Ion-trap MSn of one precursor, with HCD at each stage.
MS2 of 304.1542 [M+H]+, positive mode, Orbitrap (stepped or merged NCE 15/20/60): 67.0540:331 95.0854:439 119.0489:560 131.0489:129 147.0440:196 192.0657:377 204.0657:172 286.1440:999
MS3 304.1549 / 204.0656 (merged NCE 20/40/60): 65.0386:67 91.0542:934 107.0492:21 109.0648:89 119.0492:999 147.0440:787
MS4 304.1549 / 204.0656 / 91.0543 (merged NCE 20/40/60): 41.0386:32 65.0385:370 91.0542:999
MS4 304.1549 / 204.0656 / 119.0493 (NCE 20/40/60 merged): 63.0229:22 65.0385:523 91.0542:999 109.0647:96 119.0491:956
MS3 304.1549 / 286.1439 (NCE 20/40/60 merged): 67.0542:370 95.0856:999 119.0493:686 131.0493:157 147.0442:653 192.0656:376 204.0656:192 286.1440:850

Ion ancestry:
C17H22NO4+, minus C6H12O gives C11H10NO3+, minus C4H3NO3 gives C7H7+
C17H22NO4+, minus C6H12O gives C11H10NO3+, minus C3H3NO2 gives C8H7O+
C17H22NO4+, minus H2O gives C17H20NO3+
Q: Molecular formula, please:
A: C17H21NO4
Q: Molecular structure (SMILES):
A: O=C1OC(C(=O)NCC2(O)CCCCC2)Cc2ccccc21
